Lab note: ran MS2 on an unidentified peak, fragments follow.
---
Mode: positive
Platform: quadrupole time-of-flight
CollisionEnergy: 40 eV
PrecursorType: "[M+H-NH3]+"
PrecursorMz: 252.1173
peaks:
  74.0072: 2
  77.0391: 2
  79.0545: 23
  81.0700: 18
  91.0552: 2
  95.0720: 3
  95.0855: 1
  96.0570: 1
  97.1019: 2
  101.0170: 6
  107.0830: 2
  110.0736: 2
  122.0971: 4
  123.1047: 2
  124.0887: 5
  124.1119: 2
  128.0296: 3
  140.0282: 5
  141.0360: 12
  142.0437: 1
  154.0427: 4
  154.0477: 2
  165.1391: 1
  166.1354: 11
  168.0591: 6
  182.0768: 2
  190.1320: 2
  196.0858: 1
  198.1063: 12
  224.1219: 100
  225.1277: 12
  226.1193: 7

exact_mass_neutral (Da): 268.1358. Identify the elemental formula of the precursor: C12H18N3OS+. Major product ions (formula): 224.1219 C11H18N3S+; 198.1063 C9H16N3S+; 81.0700 C6H9+. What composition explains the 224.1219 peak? C11H18N3S+. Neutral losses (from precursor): CO (carbon monoxide) to 224.1219. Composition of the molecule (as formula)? C12H20N4OS. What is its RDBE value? 5. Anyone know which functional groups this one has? amide; thioether. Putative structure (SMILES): CC(Sc1nc(CCC2CCCC2)n[nH]1)C(N)=O.
